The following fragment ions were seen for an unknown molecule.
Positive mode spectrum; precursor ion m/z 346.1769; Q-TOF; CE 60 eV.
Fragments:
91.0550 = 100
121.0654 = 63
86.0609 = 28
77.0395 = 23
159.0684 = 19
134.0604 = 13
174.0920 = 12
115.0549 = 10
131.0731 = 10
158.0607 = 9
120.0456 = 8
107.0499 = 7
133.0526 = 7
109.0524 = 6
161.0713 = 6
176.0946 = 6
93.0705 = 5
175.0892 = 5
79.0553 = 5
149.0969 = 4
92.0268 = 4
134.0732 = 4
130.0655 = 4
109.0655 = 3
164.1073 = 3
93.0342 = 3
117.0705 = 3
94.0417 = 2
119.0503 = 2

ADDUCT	[M+H]+
FORMULA	C18H23N3O4
SMILES	CC(C)(c1noc(C2CN(C(C)=O)CCO2)n1)c1ccccc1OC
